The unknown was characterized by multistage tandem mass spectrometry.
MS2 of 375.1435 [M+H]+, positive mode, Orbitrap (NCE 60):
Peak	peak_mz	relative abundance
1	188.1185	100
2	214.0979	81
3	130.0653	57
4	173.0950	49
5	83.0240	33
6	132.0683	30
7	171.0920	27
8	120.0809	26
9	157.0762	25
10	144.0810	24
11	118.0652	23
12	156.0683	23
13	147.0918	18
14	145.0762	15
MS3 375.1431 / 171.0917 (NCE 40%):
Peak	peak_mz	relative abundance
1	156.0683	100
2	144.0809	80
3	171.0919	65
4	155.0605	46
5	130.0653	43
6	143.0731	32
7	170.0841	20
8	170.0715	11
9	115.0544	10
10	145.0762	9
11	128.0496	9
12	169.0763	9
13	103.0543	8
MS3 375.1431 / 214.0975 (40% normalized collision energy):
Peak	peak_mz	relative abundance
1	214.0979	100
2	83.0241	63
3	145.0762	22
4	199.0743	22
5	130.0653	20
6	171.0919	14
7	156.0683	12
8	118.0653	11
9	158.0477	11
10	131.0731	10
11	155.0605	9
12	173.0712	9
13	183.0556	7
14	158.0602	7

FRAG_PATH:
C19H18F3N4O+, minus C8H7F3N2O gives C11H11N2+
C19H18F3N4O+, minus C7H6F3N gives C12H12N3O+
{"formula": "C19H17F3N4O", "smiles": "Cc1nn(C)c(NC(=O)NCc2cc(F)c(F)c(F)c2)c1-c1ccccc1"}
